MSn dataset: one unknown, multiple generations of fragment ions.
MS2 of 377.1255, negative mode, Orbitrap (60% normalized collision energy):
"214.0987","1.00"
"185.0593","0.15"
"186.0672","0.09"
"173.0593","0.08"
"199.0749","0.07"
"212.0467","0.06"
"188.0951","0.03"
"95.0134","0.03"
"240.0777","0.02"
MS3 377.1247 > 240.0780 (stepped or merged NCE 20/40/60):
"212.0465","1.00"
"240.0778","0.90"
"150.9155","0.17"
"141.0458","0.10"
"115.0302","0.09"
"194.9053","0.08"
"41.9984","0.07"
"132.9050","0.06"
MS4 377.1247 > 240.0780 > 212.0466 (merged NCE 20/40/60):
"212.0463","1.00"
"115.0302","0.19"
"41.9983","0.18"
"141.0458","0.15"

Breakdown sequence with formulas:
C20H17N4O4- -(C7H7NO2)-> C13H10N3O2- -(C2H4)-> C11H6N3O2-
Determine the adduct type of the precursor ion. [M-H]-. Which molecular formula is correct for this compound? C20H18N4O4. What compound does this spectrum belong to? 3-(2H-1,3-BENZODIOXOL-5-YL)-1-{11-OXO-6H,7H,8H,9H,11H-PYRIDO[2,1-B]QUINAZOLIN-2-YL}UREA. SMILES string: C1CCc2nc3ccc(NC(=O)Nc4ccc5c(c4)OCO5)cc3c(=O)n2C1.
